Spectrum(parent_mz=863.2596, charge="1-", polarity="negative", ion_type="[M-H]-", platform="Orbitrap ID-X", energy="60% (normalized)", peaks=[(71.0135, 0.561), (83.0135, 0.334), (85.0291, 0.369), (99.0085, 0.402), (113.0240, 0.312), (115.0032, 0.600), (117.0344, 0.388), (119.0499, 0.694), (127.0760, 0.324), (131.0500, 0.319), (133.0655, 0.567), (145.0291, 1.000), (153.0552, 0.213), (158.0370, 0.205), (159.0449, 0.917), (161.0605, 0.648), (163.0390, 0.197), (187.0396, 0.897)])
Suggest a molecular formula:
C40H48O21
What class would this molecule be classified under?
Carboxylic acids and derivatives / Pentacarboxylic acids and derivatives
Any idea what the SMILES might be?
CC(C)CC1(C(=O)OCc2ccc(OC3OC(CO)C(O)C(O)C3O)cc2)CC(=O)OC(C(=O)O)CC(=O)OCC2OC(O1)C(OC(=O)C=Cc1ccc(O)cc1)C(O)C2O
